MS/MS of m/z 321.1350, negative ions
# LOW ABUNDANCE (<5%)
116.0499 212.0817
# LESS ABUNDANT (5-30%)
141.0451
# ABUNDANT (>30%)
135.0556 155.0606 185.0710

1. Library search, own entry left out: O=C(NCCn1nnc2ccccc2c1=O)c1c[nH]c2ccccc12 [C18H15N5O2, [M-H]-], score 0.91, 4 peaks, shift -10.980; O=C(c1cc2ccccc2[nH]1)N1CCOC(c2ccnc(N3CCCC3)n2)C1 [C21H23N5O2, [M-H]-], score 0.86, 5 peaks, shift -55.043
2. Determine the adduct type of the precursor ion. [M-H]-
3. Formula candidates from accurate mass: C18H18N4O2 (-2.2 ppm), C15H27FO2S2 (-4.3 ppm), C12H23ClN4O4 (+4.6 ppm); 19 CHNOPSFCl formulas within 5 ppm
4. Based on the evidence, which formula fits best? C18H18N4O2
5. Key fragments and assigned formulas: 185.0710 C11H9N2O-, 155.0606 C10H7N2-, 141.0451 C9H5N2-, 135.0556 C7H7N2O-, 116.0499 C8H6N-
6. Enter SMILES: O=C(NCCn1cnc(C2CC2)cc1=O)c1ccc2cc[nH]c2c1
7. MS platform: Orbitrap ID-X
8. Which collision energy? NCE 45
